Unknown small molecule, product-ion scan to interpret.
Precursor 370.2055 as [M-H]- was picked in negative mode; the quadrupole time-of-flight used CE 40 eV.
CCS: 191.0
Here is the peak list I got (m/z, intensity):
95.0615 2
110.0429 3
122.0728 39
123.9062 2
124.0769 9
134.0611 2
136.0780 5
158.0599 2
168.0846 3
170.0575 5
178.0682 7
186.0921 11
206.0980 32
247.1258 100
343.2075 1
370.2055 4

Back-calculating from [M-H]-, 370.2055 + 1.0073 yields a neutral mass of 371.2128 Da.
10 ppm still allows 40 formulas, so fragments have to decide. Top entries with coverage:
C20H26FN5O +1.7 ppm, 96%
C20H29N5S -4.3 ppm, 95%
C23H25N5 +4.8 ppm, 91%
Peak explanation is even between C20H26FN5O and C20H29N5S. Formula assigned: C20H26FN5O (+1.7 ppm, RDBE 10).
Main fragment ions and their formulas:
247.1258 C14H16FN2O-, loss of C6H9N3
178.0682 C10H9FNO-, loss of C10H16N4
136.0780 C8H10NO-, loss of C12H15FN4
124.0769 C7H10NO-, loss of C13H15FN4
122.0728 C6H8N3-, loss of C14H17FN2O
110.0429 C6H5FN-, loss of C14H20N4O
Product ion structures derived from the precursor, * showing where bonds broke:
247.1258 *C(C)(C)NC(=O)C1CCN(c2ccccc2F)C1
122.0728 *c1nnc2n1CCCC2
110.0429 *N(*)c1ccccc1F
Assigned: 1-(2-fluorophenyl)-N-(2-{5H,6H,7H,8H-[1,2,4]triazolo[4,3-a]pyridin-3-yl}propan-2-yl)pyrrolidine-3-carboxamide / C20H26FN5O / CC(C)(NC(=O)C1CCN(c2ccccc2F)C1)c1nnc2n1CCCC2
